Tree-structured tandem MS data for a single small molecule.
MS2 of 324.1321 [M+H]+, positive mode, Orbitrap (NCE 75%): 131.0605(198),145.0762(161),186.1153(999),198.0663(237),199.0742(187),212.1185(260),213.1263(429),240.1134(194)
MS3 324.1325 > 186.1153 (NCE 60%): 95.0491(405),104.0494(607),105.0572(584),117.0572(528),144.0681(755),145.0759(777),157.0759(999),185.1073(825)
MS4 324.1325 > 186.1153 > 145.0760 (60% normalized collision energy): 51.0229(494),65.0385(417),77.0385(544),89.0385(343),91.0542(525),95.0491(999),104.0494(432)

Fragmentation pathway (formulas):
C16H17F3N3O+ -(C4H3F3NO)-> C12H14N2+ -(C3H5)-> C9H9N2+
Question: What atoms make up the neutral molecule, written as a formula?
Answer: C16H16F3N3O
Question: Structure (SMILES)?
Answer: O=C(CC(F)(F)F)Nc1cccc(-c2cn3c(n2)CCCC3)c1
Question: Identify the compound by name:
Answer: 3,3,3-trifluoro-N-(3-{5H,6H,7H,8H-imidazo[1,2-a]pyridin-2-yl}phenyl)propanamide
